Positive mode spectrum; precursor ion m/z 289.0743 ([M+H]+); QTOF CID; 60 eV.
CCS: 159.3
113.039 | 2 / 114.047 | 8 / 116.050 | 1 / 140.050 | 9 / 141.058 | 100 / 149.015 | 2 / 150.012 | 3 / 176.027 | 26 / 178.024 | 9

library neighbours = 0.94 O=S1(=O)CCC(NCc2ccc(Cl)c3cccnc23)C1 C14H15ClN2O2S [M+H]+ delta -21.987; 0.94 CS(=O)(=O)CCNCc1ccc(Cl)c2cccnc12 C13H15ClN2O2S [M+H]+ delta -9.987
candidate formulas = C15H13ClN2O2 (+1.6 ppm), C9H8N10S (+5.6 ppm), C13H17FO2S2 (+5.6 ppm), C8H7F3N8O (-8.6 ppm); 51 CHNOPSFCl formulas within 10 ppm
formula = C15H13ClN2O2
fragments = 176.027 C10H7ClN+, 141.058 C10H7N+, 140.050 C10H6N+
smiles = CC1CC(=O)N(Cc2ccc(Cl)c3cccnc23)C1=O
